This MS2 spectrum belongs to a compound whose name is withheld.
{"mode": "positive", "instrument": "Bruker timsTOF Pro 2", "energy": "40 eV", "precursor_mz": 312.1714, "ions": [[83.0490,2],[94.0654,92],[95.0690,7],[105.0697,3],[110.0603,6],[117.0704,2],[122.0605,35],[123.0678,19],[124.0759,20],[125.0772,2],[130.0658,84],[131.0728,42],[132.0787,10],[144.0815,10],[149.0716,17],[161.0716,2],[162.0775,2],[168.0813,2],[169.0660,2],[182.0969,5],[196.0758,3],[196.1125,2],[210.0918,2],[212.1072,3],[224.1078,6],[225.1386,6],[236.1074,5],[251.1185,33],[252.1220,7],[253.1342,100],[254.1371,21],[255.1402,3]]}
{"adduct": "[M+H]+", "formula": "C18H21N3O2", "name": "N-methyl-2-[(1-methyl-2-oxo-1,2-dihydropyridin-4-yl)methyl]-1,2,3,4-tetrahydroisoquinoline-3-carboxamide", "smiles": "CNC(=O)C1Cc2ccccc2CN1Cc1ccn(C)c(=O)c1"}
